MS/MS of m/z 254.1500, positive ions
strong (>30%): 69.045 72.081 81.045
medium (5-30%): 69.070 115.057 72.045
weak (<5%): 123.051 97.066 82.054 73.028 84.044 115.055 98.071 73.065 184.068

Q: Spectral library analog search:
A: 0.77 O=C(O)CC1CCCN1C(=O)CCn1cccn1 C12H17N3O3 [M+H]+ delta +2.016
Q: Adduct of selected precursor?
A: [M+H]+
Q: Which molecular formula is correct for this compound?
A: C12H19N3O3
Q: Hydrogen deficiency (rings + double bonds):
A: 5
Q: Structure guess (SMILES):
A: CCCC(CC(=O)O)NC(=O)CCn1cccn1
Q: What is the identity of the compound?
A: (3R)-3-[3-(1H-pyrazol-1-yl)propanamido]hexanoic acid
Q: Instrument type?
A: Bruker timsTOF Pro 2
Q: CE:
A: 60 eV
Q: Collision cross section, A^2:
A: 159.4
